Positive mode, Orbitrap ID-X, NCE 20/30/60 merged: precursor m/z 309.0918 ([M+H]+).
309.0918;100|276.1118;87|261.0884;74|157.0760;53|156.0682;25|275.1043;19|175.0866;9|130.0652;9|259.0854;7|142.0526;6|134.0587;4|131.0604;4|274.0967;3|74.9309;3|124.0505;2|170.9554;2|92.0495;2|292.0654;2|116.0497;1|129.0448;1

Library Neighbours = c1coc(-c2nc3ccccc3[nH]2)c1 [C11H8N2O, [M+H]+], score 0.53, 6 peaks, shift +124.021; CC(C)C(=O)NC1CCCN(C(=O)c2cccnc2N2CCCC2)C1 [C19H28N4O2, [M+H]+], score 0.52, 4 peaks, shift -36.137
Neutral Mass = 308.0844
Candidate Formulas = C15H12N6S (+0.4 ppm), C11H17FN2O5S (+1.0 ppm), C13H21ClO4S (-1.2 ppm), C12H13FN6OS (-3.4 ppm), C8H15F3N2O7 (+4.5 ppm); 31 CHNOPSFCl formulas within 5 ppm
Formula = C15H12N6S
Groups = thioether; benzene ring; imidazole; pyrimidine
Smiles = Cc1nc2ccccc2nc1CSc1ncnc2nc[nH]c12
